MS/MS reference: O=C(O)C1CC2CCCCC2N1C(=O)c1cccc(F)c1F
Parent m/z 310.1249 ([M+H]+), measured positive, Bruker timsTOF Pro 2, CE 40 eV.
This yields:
m/z 141.016 = 100, 113.021 = 8, 79.056 = 4, 158.042 = 3, 124.113 = 3, 107.086 = 3.
